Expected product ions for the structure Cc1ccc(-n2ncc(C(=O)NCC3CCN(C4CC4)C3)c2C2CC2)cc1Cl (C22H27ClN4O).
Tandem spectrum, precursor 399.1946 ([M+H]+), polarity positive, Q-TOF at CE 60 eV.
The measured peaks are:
Tall: 195.093 196.100 [C13H12N2+] 231.069 [C13H12ClN2+]
Medium: 154.066 168.081 169.087 181.077 [C12H9N2+] 204.058 214.042 [C13H9ClN+] 216.046 229.053 [C13H10ClN2+] 230.061 243.032 [C13H8ClN2O+]
Collision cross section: 202.8
